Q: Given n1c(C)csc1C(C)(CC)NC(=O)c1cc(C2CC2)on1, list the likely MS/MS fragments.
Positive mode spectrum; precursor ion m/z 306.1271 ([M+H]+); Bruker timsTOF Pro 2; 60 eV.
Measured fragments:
# >30%
139.046 [C7H9NS+] / 113.030 / 154.069 [C8H12NS+] / 112.022 / 138.038 [C7H8NS+]
# 5-30%
126.038 [C6H8NS+] / 100.023 [C4H6NS+] / 72.004
